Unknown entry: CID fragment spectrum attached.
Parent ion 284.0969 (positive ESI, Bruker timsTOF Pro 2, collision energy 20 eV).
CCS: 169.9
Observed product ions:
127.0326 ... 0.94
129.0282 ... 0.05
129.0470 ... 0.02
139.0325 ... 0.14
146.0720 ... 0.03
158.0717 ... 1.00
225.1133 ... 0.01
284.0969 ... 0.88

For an [M+H]+ ion, the uncharged species has mass 284.0969 - 1.0073 = 283.0896 Da.
Tolerance 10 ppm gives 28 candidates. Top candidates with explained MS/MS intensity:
C14H13N5S +1.6 ppm, 98%
C11H11F2N5O2 +5.4 ppm, 99%
C7H18N5O3PS +10.0 ppm, 100%
Coverage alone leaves C14H13N5S and C7H18N5O3PS tied. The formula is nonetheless C14H13N5S (+1.6 ppm, RDBE 11).
Interpretation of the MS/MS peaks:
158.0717 C9H8N3+, loss of C5H6N2S
146.0720 C8H8N3+, loss of C6H6N2S
139.0325 C6H7N2S+, loss of C8H7N3
127.0326 C5H7N2S+, loss of C9H7N3
Proposed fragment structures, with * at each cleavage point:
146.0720 *N(*)c1cnc2ccccc2n1
Structure: Nc1nc2c(s1)CN(c1cnc3ccccc3n1)CC2 (C14H13N5S).
